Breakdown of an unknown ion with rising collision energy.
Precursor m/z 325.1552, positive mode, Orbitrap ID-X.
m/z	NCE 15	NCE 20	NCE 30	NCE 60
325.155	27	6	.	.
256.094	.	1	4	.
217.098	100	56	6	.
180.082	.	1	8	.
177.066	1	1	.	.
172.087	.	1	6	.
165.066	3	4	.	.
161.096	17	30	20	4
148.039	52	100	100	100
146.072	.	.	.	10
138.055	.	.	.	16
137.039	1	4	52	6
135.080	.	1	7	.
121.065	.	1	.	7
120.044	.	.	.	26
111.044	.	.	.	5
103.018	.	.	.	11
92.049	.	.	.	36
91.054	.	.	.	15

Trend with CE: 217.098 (C12H13N2O2+) dominant early, 148.039 (C8H6NO2+) dominant late.
1. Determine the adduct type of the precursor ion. [M+H]+
2. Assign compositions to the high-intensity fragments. 217.098 C12H13N2O2+; 161.096 C11H13O+; 148.039 C8H6NO2+; 120.044 C7H6NO+; 103.018 C7H3O+; 92.049 C6H6N+; 91.054 C7H7+
3. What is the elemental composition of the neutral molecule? C19H20N2O3
4. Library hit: 3-[2-(2-methoxyphenyl)pyrrolidine-1-carbonyl]benzamide
5. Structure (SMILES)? c1(C(=O)N2CCCC2c2ccccc2OC)cccc(C(N)=O)c1
